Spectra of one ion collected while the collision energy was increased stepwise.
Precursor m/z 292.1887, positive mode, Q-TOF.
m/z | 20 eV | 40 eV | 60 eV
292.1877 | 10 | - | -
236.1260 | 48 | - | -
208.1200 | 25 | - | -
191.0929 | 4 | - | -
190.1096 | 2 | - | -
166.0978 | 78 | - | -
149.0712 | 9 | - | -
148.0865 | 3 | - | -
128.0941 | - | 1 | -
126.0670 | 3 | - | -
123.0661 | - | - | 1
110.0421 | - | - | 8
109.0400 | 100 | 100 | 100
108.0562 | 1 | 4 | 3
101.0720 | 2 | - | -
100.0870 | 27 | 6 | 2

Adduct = [M+H]+
Formula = C13H21N7O
Smiles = Cc1cc(C(=O)NCC(C)c2nnn[nH]2)nn1C(C)(C)C
